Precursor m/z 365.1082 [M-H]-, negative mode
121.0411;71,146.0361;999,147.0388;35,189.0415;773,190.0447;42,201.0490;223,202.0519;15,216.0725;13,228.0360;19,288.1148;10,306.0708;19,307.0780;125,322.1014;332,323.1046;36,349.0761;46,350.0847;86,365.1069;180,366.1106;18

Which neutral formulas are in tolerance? C19H18N4O2S (+1.2 ppm), C13H20ClF5N2O2 (+5.8 ppm), C16H19ClF4N2O (+8.9 ppm); 123 CHNOPSFCl formulas within 10 ppm
Formula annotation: C19H18N4O2S
Fragment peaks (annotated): 350.0847 C18H14N4O2S-, 349.0761 C18H13N4O2S-, 322.1014 C18H16N3OS-, 201.0490 C11H9N2S-, 146.0361 C7H4N3O-, 121.0411 C6H5N2O-
Canonical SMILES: c1ccccc1-c1nc(NC(=O)c2ccc(C(N)=O)nc2)sc1C(C)C
Instrument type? Bruker timsTOF Pro 2
Collision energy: 40 eV
Collision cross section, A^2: 196.7
